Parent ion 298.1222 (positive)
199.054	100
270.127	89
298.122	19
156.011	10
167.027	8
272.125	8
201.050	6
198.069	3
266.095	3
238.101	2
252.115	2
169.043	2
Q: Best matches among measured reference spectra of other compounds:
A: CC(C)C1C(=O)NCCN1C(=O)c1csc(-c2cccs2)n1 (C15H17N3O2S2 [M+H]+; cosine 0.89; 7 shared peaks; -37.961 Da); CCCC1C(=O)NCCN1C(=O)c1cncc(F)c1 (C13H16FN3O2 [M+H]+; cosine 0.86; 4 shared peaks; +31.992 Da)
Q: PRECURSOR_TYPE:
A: [M+H]+
Q: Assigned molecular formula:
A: C13H19N3O3S
Q: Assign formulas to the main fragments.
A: 270.127 C12H20N3O2S+; 199.054 C8H11N2O2S+; 156.011 C6H6NO2S+
Q: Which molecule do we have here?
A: 4-[2-(methoxymethyl)-1,3-thiazole-4-carbonyl]-3-(propan-2-yl)piperazin-2-one
Q: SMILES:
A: COCc1nc(C(=O)N2CCNC(=O)C2C(C)C)cs1
Q: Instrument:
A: Bruker timsTOF Pro 2
Q: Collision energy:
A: 20 eV
Q: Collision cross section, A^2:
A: 167.5
